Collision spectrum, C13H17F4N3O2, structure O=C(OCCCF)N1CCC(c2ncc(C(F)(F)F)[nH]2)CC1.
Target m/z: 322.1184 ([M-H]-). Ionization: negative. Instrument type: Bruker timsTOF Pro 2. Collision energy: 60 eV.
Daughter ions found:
strong (>30%): 161.033 178.079 218.091
medium (5-30%): 88.000 149.052 158.073 174.041 198.085 216.075
weak (<5%): 131.061 148.026 148.088 156.049 175.050 197.077
CCS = 174.3
